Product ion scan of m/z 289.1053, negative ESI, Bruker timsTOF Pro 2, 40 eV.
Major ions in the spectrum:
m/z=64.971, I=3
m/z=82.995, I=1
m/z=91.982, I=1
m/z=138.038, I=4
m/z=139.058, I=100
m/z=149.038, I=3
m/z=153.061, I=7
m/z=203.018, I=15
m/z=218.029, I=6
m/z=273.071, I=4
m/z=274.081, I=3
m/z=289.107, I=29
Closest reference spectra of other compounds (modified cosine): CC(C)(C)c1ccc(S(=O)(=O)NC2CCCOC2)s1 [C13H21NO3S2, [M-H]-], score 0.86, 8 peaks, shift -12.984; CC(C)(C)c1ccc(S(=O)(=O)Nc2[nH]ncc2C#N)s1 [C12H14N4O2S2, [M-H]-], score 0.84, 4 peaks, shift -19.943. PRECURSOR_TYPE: [M-H]-. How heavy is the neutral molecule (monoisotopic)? 290.1123. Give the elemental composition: C12H22N2O2S2. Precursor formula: C12H21N2O2S2-. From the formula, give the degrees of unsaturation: 3. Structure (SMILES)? CC(C)(N)CNS(=O)(=O)c1ccc(C(C)(C)C)s1.
